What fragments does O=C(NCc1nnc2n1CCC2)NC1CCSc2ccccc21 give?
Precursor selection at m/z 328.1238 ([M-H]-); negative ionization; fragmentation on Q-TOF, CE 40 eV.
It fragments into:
164.0569 416
164.0517 740
136.0219 999
109.0150 190
109.0115 644
